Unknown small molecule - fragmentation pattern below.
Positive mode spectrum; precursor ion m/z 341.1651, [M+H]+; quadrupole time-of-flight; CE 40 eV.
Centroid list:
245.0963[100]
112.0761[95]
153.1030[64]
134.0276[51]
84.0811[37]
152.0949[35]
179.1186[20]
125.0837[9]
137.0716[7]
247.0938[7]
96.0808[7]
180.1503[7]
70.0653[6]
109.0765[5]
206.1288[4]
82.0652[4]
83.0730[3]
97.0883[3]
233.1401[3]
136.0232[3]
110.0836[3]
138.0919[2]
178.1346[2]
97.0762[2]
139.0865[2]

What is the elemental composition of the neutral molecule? C15H24N4O3S. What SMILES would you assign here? Cc1cc(C)n(CC2CCCN2C(=O)CN2CCCS2(=O)=O)n1.
